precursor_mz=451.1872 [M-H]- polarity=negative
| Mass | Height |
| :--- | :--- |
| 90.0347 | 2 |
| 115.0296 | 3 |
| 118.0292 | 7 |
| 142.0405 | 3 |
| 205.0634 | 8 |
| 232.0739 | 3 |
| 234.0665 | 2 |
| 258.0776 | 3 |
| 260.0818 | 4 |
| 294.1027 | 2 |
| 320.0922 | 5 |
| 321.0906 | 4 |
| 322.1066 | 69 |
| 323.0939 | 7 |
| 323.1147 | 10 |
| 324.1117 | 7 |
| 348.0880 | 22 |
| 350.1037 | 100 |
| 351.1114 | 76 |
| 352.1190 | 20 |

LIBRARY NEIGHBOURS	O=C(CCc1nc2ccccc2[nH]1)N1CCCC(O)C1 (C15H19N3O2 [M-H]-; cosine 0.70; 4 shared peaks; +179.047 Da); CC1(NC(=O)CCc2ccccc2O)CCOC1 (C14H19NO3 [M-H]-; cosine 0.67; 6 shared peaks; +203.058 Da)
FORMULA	C26H24N6O2
FRAGMENTS	352.1190 C21H14N5O-; 350.1037 C21H12N5O-; 323.1147 C20H13N5-; 322.1066 C20H12N5-; 205.0634 C13H7N3-
CLASS	Benzodiazines
SMILES	c1ccc2nc(-c3cccc(OCC(=O)NC(C)C)c3)nc(Nc3ccc4[nH]ncc4c3)c2c1
INSTRUMENT	Orbitrap ID-X
COLLISION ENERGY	NCE 60
